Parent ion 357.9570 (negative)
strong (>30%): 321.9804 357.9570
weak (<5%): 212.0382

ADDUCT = [M+Cl]-
FORMULA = C11H14ClNO2S3
SMILES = O=C(NCC1(O)CSCCSC1)c1ccc(Cl)s1
INSTRUMENT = Orbitrap ID-X
COLLISION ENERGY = NCE 15%
